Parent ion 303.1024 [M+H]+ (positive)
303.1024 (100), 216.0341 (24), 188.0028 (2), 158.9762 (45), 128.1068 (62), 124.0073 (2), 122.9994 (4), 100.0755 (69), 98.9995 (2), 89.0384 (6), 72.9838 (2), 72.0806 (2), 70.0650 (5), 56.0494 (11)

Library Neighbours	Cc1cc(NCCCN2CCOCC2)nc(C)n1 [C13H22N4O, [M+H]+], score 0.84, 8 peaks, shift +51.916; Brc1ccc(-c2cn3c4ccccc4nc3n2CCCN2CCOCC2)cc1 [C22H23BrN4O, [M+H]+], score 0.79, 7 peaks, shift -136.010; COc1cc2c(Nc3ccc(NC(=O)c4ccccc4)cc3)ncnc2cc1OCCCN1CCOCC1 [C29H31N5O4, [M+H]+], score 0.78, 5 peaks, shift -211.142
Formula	C14H20Cl2N2O
Fragments	158.9762 C7H5Cl2+, 128.1068 C7H14NO+, 100.0755 C5H10NO+
Diagnostic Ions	100.0755 = methylene-morpholinium
Groups	secondary amine, tertiary amine, benzene ring, morpholine, aryl chloride
Smiles	Clc1cccc(Cl)c1CNCCCN1CCOCC1
Instrument	Orbitrap ID-X, MSn scans merged into one pseudo-MS2
Collision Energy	stepped or merged NCE 15/20/30/40/60
